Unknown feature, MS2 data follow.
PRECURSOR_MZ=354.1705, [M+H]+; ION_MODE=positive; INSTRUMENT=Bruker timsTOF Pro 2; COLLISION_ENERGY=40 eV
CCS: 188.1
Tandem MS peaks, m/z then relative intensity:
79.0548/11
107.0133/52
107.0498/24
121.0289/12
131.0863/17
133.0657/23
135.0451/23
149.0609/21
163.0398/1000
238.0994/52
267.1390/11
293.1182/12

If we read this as [M+H]+, the neutral should be 354.1705 - 1.0073 = 353.1632 Da.
How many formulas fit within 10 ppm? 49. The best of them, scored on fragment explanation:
C14H23N7O2S -0.5 ppm, 96%
C21H23NO4 +1.5 ppm, 100%
C16H24ClN5O2 +3.9 ppm, 96%
In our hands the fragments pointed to C21H23NO4: +1.5 ppm, RDBE 11.
Peak-by-peak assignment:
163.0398 C9H7O3+, loss of C12H17NO
107.0133 C6H3O2+, loss of C15H21NO2
Output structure CCc1ccc(C2CN(C(=O)c3cccc4c3OCCO4)CCO2)cc1, formula C21H23NO4.
